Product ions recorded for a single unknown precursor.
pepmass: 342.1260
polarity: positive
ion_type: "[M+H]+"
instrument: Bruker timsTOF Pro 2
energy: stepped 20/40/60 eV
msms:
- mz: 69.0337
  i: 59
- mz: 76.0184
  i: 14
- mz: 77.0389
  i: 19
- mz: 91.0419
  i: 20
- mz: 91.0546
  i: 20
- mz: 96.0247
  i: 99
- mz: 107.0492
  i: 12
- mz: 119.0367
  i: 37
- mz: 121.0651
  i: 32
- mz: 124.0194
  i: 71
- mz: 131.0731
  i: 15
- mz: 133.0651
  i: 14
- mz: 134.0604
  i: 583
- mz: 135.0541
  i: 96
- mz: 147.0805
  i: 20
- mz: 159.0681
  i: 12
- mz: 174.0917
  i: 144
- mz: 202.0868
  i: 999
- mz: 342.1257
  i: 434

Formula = C18H16FN3O3
Smiles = COc1ccc(-c2nc(CCNC(=O)c3cncc(F)c3)co2)cc1
